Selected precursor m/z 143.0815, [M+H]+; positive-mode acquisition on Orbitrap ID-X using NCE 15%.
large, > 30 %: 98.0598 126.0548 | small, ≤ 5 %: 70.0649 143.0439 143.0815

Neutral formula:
C6H10N2O2
MS2 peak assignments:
126.0548 C6H8NO2+; 98.0598 C5H8NO+
Based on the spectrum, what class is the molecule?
Carboxylic acids and derivatives / Amino acids, peptides, and analogues
Putative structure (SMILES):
NC(=O)CN1CCCC1=O
Common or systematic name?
piracetam
